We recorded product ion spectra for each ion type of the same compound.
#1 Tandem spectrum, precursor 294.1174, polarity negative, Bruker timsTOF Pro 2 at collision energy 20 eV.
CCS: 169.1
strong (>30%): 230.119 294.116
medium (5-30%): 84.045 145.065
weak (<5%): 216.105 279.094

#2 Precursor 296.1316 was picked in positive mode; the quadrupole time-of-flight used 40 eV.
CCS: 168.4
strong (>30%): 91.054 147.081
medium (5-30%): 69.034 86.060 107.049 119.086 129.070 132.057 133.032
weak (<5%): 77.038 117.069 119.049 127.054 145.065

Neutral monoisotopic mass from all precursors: 295.1247 from 294.1174 as [M-H]-, 295.1243 from 296.1316 as [M+H]+.
Formula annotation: C15H21NO3S
Can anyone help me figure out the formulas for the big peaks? from the [M-H]- precursor, 230.119 C14H16NO2-; 145.065 C10H9O-; 84.045 C4H6NO-
SMILES: O=S(C)CC(C)C(=O)NC1CCCOc2ccccc21
